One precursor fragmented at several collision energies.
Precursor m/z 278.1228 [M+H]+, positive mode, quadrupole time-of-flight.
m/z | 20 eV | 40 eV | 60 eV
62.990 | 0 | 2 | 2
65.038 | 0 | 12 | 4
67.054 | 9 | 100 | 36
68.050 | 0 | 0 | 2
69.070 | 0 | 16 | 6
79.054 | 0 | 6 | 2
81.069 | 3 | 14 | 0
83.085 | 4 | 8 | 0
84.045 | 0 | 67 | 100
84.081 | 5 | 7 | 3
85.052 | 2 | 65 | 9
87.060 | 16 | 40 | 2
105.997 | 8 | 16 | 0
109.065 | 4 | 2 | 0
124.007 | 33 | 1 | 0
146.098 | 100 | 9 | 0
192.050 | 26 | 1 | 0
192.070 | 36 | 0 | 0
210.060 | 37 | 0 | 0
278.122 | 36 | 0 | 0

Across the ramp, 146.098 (C7H13FNO+) is the base peak at the low end and 84.045 (C4H6NO+) at the high end.
Question: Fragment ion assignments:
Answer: 210.060 C7H13FNO3S+, 192.070 C7H14NO3S+, 192.050 C7H11FNO2S+, 146.098 C7H13FNO+, 124.007 C2H6NO3S+, 105.997 C2H4NO2S+, 87.060 C5H8F+, 85.052 C4H7NO+
Question: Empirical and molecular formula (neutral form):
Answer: C12H20FNO3S
Question: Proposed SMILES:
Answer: C1(NC(=O)CS(=O)(=O)C2CCCC2)CC(CF)C1
